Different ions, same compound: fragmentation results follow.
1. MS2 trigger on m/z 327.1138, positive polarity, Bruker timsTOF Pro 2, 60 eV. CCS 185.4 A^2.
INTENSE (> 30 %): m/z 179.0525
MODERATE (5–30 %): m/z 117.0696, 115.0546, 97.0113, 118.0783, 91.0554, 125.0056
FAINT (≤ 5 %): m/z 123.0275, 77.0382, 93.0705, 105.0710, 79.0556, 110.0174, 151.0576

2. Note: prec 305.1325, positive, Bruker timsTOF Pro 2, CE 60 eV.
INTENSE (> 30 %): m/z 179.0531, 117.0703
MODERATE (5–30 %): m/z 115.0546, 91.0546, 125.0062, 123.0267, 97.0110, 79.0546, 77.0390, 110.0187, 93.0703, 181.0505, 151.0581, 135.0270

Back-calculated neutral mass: 304.1246 from 327.1138 as [M+Na]+, 304.1252 from 305.1325 as [M+H]+.
Formula: C16H20N2O2S
Fragments: from the [M+Na]+ precursor, 179.0525 C10H11OS+, 125.0056 C6H5OS+, 123.0275 C7H7S+, 97.0113 C5H5S+
Smiles: C1CCCc2sc(C(=O)N(C)Cc3cc(C)on3)cc2C1
Name: N-methyl-N-[(5-methyl-1,2-oxazol-3-yl)methyl]-4H,5H,6H,7H,8H-cyclohepta[b]thiophene-2-carboxamide
